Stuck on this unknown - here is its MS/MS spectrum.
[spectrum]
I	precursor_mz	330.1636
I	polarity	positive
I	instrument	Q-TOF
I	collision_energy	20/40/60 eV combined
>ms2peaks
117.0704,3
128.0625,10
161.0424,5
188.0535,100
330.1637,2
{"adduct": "[M+H]+", "formula": "C18H23N3OS", "smiles": "Cc1ncsc1-c1ccc(CN2CCNC(=O)C2C(C)C)cc1"}
